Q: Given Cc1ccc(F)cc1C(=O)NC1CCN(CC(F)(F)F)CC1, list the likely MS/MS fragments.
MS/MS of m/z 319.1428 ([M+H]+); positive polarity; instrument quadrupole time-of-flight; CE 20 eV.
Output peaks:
pk 319.1437 1.00 = C15H19F4N2O+
pk 137.0399 0.88 = C8H6FO+
pk 220.1130 0.18 = C13H15FNO+
pk 166.0838 0.16 = C7H11F3N+
